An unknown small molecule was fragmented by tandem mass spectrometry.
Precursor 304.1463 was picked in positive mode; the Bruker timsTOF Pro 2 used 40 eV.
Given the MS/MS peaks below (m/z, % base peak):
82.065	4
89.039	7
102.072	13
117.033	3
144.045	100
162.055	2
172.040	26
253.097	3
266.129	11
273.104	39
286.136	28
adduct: [M+H]+
formula: C16H18FN3O2
smiles: FC1CC(CNC)N(C(=O)c2cc3ccccc3c(=O)[nH]2)C1
name: 3-[(2S,4S)-4-fluoro-2-[(methylamino)methyl]pyrrolidine-1-carbonyl]-1,2-dihydroisoquinolin-1-one
